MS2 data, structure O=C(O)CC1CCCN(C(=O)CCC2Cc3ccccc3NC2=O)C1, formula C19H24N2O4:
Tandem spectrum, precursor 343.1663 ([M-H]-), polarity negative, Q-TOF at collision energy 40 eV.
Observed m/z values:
Large (over 30%): 142.0874 146.0612 | Medium (5 to 30%): 140.1084 144.0457 158.0613 200.0718 | Small (up to 5%): 128.0511 196.0979 343.1652
CCS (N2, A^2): 179.6
